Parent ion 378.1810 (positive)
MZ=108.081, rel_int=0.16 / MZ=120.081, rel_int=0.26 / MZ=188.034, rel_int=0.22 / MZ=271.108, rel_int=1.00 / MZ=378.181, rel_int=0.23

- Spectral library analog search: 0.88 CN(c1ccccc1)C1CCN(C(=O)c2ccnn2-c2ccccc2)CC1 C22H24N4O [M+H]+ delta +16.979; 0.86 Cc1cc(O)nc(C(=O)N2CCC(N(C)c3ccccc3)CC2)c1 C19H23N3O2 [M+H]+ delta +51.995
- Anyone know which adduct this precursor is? [M+H]+
- exact_mass_neutral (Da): 377.1739
- What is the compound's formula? C22H23N3O3
- What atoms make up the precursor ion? C22H24N3O3+
- Which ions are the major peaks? 271.108 C15H15N2O3+; 188.034 C10H6NO3+; 120.081 C8H10N+; 108.081 C7H10N+
- Write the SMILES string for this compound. CN1C(=O)c2ccc(C(=O)N3CCC(N(C)c4ccccc4)CC3)cc2C1=O
- Which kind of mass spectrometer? Orbitrap ID-X
- Energy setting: 20% (normalized)
